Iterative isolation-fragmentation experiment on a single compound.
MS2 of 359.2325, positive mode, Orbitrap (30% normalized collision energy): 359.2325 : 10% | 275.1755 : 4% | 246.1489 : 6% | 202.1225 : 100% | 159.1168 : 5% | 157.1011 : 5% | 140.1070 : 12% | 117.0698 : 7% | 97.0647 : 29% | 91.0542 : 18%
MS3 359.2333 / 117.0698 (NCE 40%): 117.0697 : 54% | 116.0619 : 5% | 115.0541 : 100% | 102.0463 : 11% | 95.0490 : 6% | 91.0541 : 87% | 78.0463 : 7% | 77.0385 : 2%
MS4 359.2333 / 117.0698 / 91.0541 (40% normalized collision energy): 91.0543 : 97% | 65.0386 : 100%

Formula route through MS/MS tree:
C21H31N2O3+, minus C12H22N2O3 gives C9H9+, minus C2H2 gives C7H7+
1. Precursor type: [M+H]+
2. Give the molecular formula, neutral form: C21H30N2O3
3. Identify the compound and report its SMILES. C(c1ccccc1)C1CCN(C(=O)N2CCOC3(CCCOC3)C2)CC1
